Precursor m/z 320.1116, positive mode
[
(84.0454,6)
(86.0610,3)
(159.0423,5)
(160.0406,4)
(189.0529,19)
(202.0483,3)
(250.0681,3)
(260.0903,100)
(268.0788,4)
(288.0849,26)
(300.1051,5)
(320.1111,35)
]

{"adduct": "[M+H]+", "formula": "C14H16F3NO4", "smiles": "C1OCC(NC(=O)C(OC)c2ccccc2C(F)(F)F)C1O", "instrument": "Bruker timsTOF Pro 2", "collision_energy": "20 eV", "ccs": "162.3"}
